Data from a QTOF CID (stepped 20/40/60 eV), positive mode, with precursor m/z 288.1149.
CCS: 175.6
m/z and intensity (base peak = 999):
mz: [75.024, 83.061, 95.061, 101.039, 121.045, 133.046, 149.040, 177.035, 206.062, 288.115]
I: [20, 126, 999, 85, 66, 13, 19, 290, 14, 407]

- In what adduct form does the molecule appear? [M+H]+
- Candidate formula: C15H14FN3O2
- Connectivity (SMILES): Cc1c(C(=O)NCc2cnn(C)c2)oc2c(F)cccc12
